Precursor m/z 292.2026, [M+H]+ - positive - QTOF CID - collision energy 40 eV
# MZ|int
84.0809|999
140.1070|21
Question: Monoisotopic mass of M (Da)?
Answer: 291.1947
Question: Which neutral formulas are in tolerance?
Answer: C16H25N3O2 (+2.2 ppm), C15H30ClNO2 (-4.1 ppm), C9H22FN9O (+7.5 ppm), C13H29N3O2S (-9.4 ppm); 8 CHNOPSFCl formulas within 10 ppm
Question: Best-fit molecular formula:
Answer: C16H25N3O2
Question: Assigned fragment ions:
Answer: 84.0809 C5H10N+
Question: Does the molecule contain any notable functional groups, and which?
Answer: amide; piperidine
Question: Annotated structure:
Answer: C1CCCC(c2nc(C3CCCCC3)no2)N1C(=O)CC
Question: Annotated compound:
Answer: 1-[2-(3-cyclohexyl-1,2,4-oxadiazol-5-yl)piperidin-1-yl]propan-1-one
